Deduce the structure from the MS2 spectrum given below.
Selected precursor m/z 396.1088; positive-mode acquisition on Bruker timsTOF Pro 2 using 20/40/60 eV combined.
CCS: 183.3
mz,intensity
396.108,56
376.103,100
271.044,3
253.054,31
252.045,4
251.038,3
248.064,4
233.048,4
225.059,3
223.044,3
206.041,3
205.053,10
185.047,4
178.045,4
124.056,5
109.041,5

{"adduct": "[M+H]+", "formula": "C17H13F4N5O2", "smiles": "COc1ccc(-n2ncc(C(=O)N(C)c3ccc(F)cc3)c2C(F)(F)F)nn1", "name": "N-(4-fluorophenyl)-1-(6-methoxypyridazin-3-yl)-N-methyl-5-(trifluoromethyl)-1H-pyrazole-4-carboxamide"}
